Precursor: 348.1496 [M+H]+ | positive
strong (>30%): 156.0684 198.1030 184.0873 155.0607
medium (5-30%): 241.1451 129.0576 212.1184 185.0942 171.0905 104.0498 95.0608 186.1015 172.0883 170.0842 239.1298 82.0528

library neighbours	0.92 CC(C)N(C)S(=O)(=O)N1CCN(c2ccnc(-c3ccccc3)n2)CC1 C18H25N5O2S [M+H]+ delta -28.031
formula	C16H21N5O2S
precursor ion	C16H22N5O2S+
smiles	CCNS(=O)(=O)N1CCN(c2ccnc(-c3ccccc3)n2)CC1
name	N-ethyl-4-(2-phenylpyrimidin-4-yl)piperazine-1-sulfonamide
instrument	Bruker timsTOF Pro 2
collision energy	60 eV
ccs	182.7
